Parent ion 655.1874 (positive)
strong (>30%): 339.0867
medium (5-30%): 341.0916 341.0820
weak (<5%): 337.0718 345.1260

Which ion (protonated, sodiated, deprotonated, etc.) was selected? [2M+Na]+. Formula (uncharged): C15H16N4O2S. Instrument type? Bruker timsTOF Pro 2. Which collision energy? 20 eV. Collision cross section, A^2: 247.0.
